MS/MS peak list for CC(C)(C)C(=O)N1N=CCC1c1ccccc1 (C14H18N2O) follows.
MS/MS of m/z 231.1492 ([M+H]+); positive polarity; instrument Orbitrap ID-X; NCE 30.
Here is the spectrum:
+++ (> 30 %): m/z 57.0696 [C4H9+] 115.0539 [C9H7+] 231.1496 [C14H19N2O+]
++ (5–30 %): m/z 69.0444 [C3H5N2+] 103.0539 [C8H7+] 127.0863 [C6H11N2O+] 130.0649 [C9H8N+] 147.0914 [C9H11N2+]
+ (≤ 5 %): m/z 102.0910 [C5H12NO+]
